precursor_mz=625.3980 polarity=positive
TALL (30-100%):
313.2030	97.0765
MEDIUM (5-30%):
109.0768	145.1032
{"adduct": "[2M+H]+", "neutral_mass": "312.1950", "formula": "C18H24N4O", "precursor_ion": "C36H49N8O2+", "smiles": "Cc1ccc2c(c1)C(NC(=O)NCc1cnn(C)c1C)C(C)C2", "instrument": "Bruker timsTOF Pro 2", "collision_energy": "40 eV", "ccs": "254.5"}
